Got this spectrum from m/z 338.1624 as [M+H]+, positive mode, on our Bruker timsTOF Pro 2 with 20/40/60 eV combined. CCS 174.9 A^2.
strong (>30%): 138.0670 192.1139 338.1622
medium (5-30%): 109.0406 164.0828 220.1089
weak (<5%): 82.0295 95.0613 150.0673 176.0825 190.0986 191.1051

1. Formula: C18H19N5O2
2. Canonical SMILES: COc1ccnc(N2CCC(c3nc(-c4ccccc4)no3)CC2)n1
